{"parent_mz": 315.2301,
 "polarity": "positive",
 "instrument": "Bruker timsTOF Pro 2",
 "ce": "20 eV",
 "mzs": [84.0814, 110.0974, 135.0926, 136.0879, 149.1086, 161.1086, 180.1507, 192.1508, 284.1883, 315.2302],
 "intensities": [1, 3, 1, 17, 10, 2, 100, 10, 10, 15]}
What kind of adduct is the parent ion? [M+H]+
Provide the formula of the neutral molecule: C17H26N6
What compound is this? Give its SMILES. C1CCN(C)C(c2ccnn2C)C1CNc1nc(C)cnc1C
